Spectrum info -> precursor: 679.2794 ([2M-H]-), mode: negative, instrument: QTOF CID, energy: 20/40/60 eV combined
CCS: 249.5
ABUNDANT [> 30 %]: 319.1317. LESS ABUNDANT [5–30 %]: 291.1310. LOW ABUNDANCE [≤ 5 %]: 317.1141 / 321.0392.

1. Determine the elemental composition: C17H17FN6O
2. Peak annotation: 319.1317 C17H15N6O-
3. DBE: 12
4. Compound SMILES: C1CCC(c2n[nH]c(C)n2)N(C(=O)c2cc3nccnc3cc2F)C1
5. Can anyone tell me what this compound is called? 6-fluoro-7-[2-(5-methyl-1H-1,2,4-triazol-3-yl)piperidine-1-carbonyl]quinoxaline
